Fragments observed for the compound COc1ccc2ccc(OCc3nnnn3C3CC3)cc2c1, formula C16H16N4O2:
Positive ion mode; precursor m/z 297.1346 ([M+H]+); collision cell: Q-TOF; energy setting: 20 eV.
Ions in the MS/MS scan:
(187.076, 100%)[C12H11O2+] (174.068, 78%) (297.136, 21%)[C16H17N4O2+] (211.076, 20%) (254.118, 19%) (159.081, 18%)[C11H11O+]
(214.086, 13%) (157.065, 11%)[C11H9O+] (186.092, 7%) (144.058, 4%) (124.074, 3%) (183.069, 3%)
(156.057, 3%) (155.050, 3%)[C11H7O+] (226.087, 3%)
Ion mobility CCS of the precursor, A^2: 173.6
